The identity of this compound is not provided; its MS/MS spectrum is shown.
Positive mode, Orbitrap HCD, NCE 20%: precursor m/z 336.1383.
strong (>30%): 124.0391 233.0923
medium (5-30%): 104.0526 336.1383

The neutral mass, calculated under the [M+H]+ assumption, is 336.1383 - 1.0073 = 335.1310 Da.
A 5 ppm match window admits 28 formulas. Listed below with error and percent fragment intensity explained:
C9H21N9OS2 -0.1 ppm, 70%
C16H21N3O3S +2.0 ppm, 100%
C11H22ClN7OS +4.5 ppm, 100%
Fragment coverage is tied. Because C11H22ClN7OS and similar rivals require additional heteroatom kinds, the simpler C16H21N3O3S is chosen (+2.0 ppm; RDBE 8).
With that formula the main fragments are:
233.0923 C12H13N2O3+, loss of C4H9NS
124.0391 C6H6NO2+, loss of C10H16N2OS
104.0526 C4H10NS+, loss of C12H12N2O3
Fragment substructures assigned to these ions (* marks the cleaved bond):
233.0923 *C(CNC(=O)c1c(C)noc1C)c1ccoc1
124.0391 *C(=O)c1c(C)noc1C
104.0526 *N1CCSCC1
Assigned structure Cc1noc(C)c1C(=O)NCC(c1ccoc1)N1CCSCC1; molecular formula C16H21N3O3S.
